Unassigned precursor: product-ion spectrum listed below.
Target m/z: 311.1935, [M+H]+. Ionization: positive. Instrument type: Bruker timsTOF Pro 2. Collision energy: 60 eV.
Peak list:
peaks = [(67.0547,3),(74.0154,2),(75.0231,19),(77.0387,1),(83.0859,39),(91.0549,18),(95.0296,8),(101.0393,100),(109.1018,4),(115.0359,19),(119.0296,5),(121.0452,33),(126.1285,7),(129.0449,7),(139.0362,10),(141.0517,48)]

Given [M+H]+, one obtains M = 311.1935 - 1.0073 = 310.1862 Da.
Entry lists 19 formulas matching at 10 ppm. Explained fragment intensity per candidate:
C17H24F2N2O +1.8 ppm, 98%
C17H27FN2S -5.4 ppm, 74%
C20H23FN2 +5.5 ppm, 74%
The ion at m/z 141.0517 discriminates the candidates: C17H24F2N2O gives C8H7F2+, while C20H23FN2 offers no subformula.
Final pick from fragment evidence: C17H24F2N2O, at +1.8 ppm, RDBE 6.
Fragment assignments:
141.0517 C8H7F2+, loss of C9H18N2O
139.0362 C8H5F2+, loss of C9H20N2O
126.1285 C8H16N+, loss of C9H9F2NO
121.0452 C8H6F+, loss of C9H19FN2O
119.0296 C8H4F+, loss of C9H21FN2O
115.0359 C6H5F2+, loss of C11H20N2O
95.0296 C6H4F+, loss of C11H21FN2O
83.0859 C6H11+, loss of C11H14F2N2O
75.0231 C6H3+, loss of C11H22F2N2O
Assign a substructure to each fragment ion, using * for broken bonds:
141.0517 *C(C)c1ccc(F)c(F)c1
139.0362 *C(C)c1ccc(F)c(F)c1
126.1285 *C(N)CC1CCCCC1
115.0359 *c1ccc(F)c(F)c1
Answer: C17H24F2N2O, CC(NC(=O)C(N)CC1CCCCC1)c1ccc(F)c(F)c1
